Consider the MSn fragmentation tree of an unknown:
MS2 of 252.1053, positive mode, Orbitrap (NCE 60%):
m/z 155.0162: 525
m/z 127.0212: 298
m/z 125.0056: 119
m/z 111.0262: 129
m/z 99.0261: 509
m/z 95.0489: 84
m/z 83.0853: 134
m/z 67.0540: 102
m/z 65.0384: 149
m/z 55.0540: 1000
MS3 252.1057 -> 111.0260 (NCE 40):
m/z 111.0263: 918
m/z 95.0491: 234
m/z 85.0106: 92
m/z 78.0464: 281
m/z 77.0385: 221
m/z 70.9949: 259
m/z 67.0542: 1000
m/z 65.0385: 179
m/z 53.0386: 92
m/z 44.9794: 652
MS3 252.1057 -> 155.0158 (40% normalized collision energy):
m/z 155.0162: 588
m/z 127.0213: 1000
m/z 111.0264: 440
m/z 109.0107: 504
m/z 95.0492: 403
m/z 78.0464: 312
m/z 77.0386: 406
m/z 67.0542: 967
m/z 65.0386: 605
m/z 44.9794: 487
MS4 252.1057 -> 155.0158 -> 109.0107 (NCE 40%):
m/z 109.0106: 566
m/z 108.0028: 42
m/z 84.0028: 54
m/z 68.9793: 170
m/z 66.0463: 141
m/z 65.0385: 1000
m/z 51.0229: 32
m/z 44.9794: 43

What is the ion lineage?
C13H18NO2S+ -(C7H11NO2)-> C6H7S+
C13H18NO2S+ -(C6H11N)-> C7H7O2S+ -(CH2O2)-> C6H5S+
adduct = [M+H]+
formula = C13H17NO2S
smiles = C1CCC(N2Cc3cc(C(=O)O)sc3C2)CC1
name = 5-cyclohexyl-5,6-dihydro-4H-thieno[2,3-c]pyrrole-2-carboxylic acid
